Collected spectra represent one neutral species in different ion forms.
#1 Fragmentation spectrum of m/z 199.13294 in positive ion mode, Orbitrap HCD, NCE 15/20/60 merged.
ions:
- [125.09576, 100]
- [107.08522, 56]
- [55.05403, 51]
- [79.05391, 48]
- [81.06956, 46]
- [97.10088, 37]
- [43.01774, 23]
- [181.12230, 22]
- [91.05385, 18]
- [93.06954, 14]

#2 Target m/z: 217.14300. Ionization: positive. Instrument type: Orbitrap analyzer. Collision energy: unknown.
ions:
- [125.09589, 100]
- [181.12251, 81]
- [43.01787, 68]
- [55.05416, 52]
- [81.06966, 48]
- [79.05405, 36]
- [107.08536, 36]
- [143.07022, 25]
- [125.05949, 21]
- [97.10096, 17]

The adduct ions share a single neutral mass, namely 216.1362 from 199.13294 as [M+H-H2O]+; 216.1357 from 217.14300 as [M+H]+.
1. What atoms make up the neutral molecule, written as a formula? C11H20O4
2. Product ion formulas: from the [M+H-H2O]+ precursor, 125.09576 C8H13O+, 107.08522 C8H11+, 81.06956 C6H9+, 79.05391 C6H7+, 55.05403 C4H7+
3. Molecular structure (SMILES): CCC(O)CC1CCC(C(C)C(=O)O)O1
4. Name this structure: Homononactinic acid
